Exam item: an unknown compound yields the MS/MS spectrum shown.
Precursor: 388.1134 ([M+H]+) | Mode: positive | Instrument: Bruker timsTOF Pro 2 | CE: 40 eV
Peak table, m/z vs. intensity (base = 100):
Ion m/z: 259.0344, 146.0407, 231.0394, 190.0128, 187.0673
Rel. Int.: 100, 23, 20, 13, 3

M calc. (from [M+H]+): 388.1134 - 1.0073 = 387.1061 Da
Taking C19H18FN3O3S from the 137 candidates at 10 ppm (+2.2 ppm error, RDBE 12).
Peak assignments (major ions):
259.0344 C13H8FN2OS+, loss of C6H11NO2
231.0394 C12H8FN2S+, loss of C7H11NO3
All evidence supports C19H18FN3O3S with the connectivity Cc1nn(-c2ccc(F)cc2)c2sc(C(=O)N(C)C3CC(C(=O)O)C3)cc12.
Be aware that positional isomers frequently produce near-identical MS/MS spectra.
